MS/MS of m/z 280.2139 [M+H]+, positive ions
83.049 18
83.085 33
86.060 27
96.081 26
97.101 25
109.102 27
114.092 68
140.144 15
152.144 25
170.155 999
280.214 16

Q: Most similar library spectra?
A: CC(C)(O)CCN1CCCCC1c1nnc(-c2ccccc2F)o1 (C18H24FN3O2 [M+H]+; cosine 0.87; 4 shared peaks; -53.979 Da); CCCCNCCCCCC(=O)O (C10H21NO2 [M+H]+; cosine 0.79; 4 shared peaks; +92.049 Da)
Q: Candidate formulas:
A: C11H26FN5O2 (-1.5 ppm), C14H25N5O (+2.6 ppm), C13H30ClN3O (-4.0 ppm), C13H29NO5 (+7.3 ppm), C11H29N5OS (-9.5 ppm); 6 CHNOPSFCl formulas within 10 ppm
Q: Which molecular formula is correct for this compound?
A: C14H25N5O
Q: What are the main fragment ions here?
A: 170.155 C10H20NO+, 114.092 C6H12NO+, 83.085 C6H11+
Q: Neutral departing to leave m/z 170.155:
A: C4H6N4
Q: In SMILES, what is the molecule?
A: CC(C)(C)C1CCN(Cc2nnnn2C2CC2)CC1O
Q: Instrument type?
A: Bruker timsTOF Pro 2
Q: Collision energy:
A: stepped 20/40/60 eV
Q: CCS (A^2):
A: 171.6
